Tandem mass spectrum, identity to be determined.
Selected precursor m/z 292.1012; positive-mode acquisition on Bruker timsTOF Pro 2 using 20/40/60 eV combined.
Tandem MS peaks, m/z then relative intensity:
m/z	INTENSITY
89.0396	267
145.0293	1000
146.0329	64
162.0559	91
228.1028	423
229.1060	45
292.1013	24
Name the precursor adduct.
[M+H]+
Molecular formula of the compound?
C15H17NO3S
SMILES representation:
CS(=O)C1(CNC(=O)c2cc3ccccc3o2)CCC1
